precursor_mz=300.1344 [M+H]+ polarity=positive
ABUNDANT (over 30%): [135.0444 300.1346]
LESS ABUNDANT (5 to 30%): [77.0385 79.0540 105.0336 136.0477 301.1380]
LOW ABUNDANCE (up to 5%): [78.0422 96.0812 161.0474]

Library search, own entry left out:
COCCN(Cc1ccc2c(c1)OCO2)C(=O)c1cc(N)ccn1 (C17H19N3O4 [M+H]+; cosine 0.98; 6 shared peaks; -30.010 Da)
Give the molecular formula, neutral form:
C16H17N3O3
Exercise: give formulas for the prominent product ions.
135.0444 C8H7O2+, 105.0336 C7H5O+, 79.0540 C6H7+, 77.0385 C6H5+
Structure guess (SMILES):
o1nc(Cc2ccc3c(c2)OCO3)nc1C12CCN(CC1)C2
Instrument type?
Bruker timsTOF Pro 2
CE:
20/40/60 eV combined
CCS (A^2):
181.5
